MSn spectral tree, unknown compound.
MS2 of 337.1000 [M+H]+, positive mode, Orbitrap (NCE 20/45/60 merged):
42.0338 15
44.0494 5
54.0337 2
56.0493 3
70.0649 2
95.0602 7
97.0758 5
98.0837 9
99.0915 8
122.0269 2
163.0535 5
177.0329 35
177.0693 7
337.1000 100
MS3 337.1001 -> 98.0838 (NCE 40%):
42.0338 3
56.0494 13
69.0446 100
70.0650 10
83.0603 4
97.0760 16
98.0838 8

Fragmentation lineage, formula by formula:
C11H21N4O4S2+ -(C6H11N2O4S2)-> C5H10N2+
FORMULA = C11H20N4O4S2
SMILES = Cc1nc(S(=O)(=O)N2CCCN(S(C)(=O)=O)CC2)cn1C
